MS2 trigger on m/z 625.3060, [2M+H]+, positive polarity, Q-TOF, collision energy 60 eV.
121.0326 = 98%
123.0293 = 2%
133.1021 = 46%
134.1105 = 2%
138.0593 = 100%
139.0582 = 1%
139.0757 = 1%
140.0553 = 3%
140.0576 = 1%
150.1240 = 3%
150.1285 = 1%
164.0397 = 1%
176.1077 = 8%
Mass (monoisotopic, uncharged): 312.1508. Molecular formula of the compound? C15H24N2O3S. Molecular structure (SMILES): Cc1cc(C)cc(CCNC(=O)NCCCS(C)(=O)=O)c1.
